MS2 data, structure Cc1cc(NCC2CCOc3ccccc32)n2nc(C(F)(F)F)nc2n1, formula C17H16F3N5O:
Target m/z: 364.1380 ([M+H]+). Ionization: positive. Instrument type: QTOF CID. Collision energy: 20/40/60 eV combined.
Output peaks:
STRONG, 30-100%: 91.0549 147.0811 364.1395
MEDIUM, 5-30%: 107.0498 119.0860 132.0576
WEAK, 0-5%: 77.0395 117.0705 119.0500 128.0623 129.0702 131.0497 218.0657
